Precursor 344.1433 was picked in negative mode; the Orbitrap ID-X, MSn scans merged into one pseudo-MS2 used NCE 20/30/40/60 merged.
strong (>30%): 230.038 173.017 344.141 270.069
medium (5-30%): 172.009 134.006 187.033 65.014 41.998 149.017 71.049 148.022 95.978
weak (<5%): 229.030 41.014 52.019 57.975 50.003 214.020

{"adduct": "[M-H]-", "candidate_formulas": "C18H23N3O2S (-1.5 ppm), C13H23F4N3OS (+2.3 ppm), C11H26ClFN5O2P (+2.6 ppm), C13H26F2NO5P (-3.2 ppm), C15H24FN3O3S (-4.8 ppm); 30 CHNOPSFCl formulas within 5 ppm", "formula": "C18H23N3O2S", "smiles": "CCCCOCCCN1CC(=O)C(c2nc3ccccc3s2)=C1N", "name": "(Chimeric precursor selection)"}
